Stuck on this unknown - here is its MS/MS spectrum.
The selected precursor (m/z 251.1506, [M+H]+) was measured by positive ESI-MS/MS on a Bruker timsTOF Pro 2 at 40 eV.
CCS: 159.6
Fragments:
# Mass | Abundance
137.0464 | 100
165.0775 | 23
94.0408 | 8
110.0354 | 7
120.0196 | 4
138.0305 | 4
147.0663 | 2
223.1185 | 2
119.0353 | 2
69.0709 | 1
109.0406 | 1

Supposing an [M+H]+ ion, M works out to 251.1506 - 1.0073 = 250.1433 Da.
Neutral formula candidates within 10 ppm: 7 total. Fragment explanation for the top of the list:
C12H18N4O2 +1.4 ppm, 100%
C10H23N2O3P -5.2 ppm, 100%
C11H23ClN2O2 -5.9 ppm, 99%
Parsimony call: C12H18N4O2 (+1.4 ppm, RDBE 6) beats C10H23N2O3P, which covers the fragments equally but needs more heteroatom kinds.
Breaking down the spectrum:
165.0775 C7H9N4O+, loss of C5H10O
137.0464 C5H5N4O+, loss of C7H14O
120.0196 C5H2N3O+, loss of C7H17NO
Conclusion: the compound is CCn1ncc2c(=O)n(CCC(C)(C)O)cnc21, formula C12H18N4O2.
